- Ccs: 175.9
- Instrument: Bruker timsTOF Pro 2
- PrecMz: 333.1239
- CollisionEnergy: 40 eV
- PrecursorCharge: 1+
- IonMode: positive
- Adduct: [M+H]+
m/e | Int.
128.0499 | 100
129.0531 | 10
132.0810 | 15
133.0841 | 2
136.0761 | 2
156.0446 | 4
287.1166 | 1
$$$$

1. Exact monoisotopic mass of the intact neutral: 332.1161
2. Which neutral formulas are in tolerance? C20H16N2O3 (+1.6 ppm), C16H20F3O2P (+4.0 ppm), C12H27Cl2N2O2P (-6.3 ppm); 73 CHNOPSFCl formulas within 10 ppm
3. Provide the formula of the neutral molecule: C20H16N2O3
4. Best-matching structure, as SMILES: c1cccc2nc(C(=O)N3CCc4ccccc4C3C(=O)O)ccc12
